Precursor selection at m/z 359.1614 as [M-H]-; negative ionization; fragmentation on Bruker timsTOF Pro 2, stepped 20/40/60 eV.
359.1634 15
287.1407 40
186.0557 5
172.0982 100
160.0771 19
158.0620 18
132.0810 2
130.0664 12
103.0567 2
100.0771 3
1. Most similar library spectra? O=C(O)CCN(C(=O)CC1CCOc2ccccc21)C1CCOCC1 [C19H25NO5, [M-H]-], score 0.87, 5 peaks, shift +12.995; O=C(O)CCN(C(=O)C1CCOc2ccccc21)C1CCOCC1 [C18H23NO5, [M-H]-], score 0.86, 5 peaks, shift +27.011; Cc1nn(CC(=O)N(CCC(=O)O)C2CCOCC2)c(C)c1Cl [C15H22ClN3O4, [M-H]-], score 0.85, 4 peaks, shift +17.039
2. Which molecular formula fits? C19H24N2O5
3. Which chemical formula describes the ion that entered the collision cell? C19H23N2O5-
4. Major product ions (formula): 287.1407 C16H19N2O3-, 186.0557 C11H8NO2-, 172.0982 C8H14NO3-, 160.0771 C10H10NO-, 158.0620 C10H8NO-, 130.0664 C9H8N-, 100.0771 C5H10NO-
5. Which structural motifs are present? carboxylic acid, amide, lactam, benzene ring
6. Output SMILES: CN1C(=O)CC(C(=O)N(CCC(=O)O)C2CCOCC2)c2ccccc21
7. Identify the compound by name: 3-[1-(1-methyl-2-oxo-1,2,3,4-tetrahydroquinolin-4-yl)-N-(oxan-4-yl)formamido]propanoic acid
